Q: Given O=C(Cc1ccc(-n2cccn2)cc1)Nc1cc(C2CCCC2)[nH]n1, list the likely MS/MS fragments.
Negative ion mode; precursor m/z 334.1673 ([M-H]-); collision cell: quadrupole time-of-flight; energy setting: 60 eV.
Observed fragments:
176.083;100 = C9H10N3O-
147.044;23 = C7H5N3O-
121.028;13 = C5H3N3O-
134.036;12 = C6H4N3O-
150.104;8 = C8H12N3-
156.070;6 = C10H8N2-
148.052;5 = C7H6N3O-
157.078;3 = C10H9N2-
CCS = 195.9
